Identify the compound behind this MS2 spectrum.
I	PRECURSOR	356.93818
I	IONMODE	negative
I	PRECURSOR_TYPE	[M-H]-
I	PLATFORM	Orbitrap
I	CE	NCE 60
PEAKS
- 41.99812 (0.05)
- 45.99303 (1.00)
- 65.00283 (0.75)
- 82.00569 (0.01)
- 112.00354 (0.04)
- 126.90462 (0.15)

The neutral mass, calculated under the [M-H]- assumption, is 356.93818 + 1.0073 = 357.9455 Da.
The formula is C11H7IN2O4 (+1.1 ppm, RDBE 9).
Given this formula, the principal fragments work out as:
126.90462 I-, loss of C11H6N2O4; iodide
112.00354 C4H2NO3-, loss of C7H4INO
65.00283 C4HO-, loss of C7H5IN2O3
45.99303 NO2-, loss of C11H6INO2
41.99812 CNO-, loss of C10H6INO3; cyanate
Correct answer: c1cc(NC(=O)c2ccc([N+](=O)[O-])o2)ccc1I with formula C11H7IN2O4
